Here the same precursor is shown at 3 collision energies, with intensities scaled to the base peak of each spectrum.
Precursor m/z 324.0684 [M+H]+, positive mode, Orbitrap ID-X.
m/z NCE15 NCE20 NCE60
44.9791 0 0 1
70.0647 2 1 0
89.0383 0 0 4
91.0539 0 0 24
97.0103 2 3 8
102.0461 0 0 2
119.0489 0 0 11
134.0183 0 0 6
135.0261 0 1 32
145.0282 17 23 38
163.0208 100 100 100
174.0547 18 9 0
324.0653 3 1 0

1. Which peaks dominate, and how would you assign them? 174.0547 C10H8NO2+; 163.0208 C9H7OS+; 145.0282 C9H5O2+; 135.0261 C8H7S+; 119.0489 C8H7O+; 91.0539 C7H7+
2. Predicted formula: C18H13NO3S
3. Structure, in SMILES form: O=C(NCc1cc(-c2ccco2)cs1)c1cc2ccccc2o1
